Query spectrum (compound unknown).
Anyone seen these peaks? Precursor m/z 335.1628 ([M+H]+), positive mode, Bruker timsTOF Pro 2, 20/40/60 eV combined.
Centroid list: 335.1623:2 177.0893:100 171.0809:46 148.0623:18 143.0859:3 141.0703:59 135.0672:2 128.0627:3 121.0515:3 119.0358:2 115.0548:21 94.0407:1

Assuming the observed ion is [M+H]+, M is 335.1628 - 1.0073 = 334.1555 Da.
46 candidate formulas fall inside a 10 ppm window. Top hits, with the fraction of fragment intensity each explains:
C15H19FN6O2 +0.5 ppm, 100%
C18H18N6O +3.9 ppm, 100%
C15H22N6OS -6.2 ppm, 100%
Rather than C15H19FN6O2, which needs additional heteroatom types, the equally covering C18H18N6O is selected (+3.9 ppm, RDBE 13).
With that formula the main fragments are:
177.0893 C7H9N6+, loss of C11H10O
171.0809 C12H11O+, loss of C6H8N6
148.0623 C6H6N5+, loss of C12H13NO
141.0703 C11H9+, loss of C7H10N6O
115.0548 C9H7+, loss of C9H12N6O
These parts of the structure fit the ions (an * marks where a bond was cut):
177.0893 *CNc1nc(N)c2cnn(C)c2n1
171.0809 *Cc1c(OC)ccc2ccccc12
148.0623 *c1nc(N)c2cnn(C)c2n1
141.0703 *Cc1c(*)ccc2ccccc12
Hit: N6-[(2-methoxynaphthalen-1-yl)methyl]-1-methyl-1H-pyrazolo[3,4-d]pyrimidine-4,6-diamine, C18H18N6O, COc1ccc2ccccc2c1CNc1nc(N)c2cnn(C)c2n1
